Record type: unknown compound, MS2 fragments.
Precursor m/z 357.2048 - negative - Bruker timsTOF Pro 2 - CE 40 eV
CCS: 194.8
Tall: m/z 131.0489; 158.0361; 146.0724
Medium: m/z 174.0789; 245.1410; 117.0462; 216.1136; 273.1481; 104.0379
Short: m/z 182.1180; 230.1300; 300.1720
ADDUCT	[M-H]-
FORMULA	C18H26N6O2
SMILES	C(=O)(Nc1cccc(-c2nnnn2C)c1)C(NC(=O)CC(C)C)C(C)C
